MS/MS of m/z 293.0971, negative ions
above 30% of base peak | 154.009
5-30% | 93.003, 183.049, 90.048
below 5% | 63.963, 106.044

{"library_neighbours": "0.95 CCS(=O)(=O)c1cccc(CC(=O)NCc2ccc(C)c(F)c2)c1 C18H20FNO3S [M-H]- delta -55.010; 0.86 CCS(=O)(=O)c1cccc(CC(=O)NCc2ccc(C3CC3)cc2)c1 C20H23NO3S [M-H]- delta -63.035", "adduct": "[M-H]-", "neutral_mass": "294.1038", "candidate_formulas": "C22H14O (-0.3 ppm), C14H18N2O3S (+1.9 ppm), C12H23O4PS (-3.7 ppm), C10H18N2O8 (-6.6 ppm); 37 CHNOPSFCl formulas within 10 ppm", "formula": "C14H18N2O3S", "smiles": "CCS(=O)(=O)c1cccc(CC(=O)NC(C)CC#N)c1", "name": "N-(1-cyanopropan-2-yl)-2-[3-(ethanesulfonyl)phenyl]acetamide", "instrument": "Bruker timsTOF Pro 2", "collision_energy": "40 eV", "ccs": "168.4"}
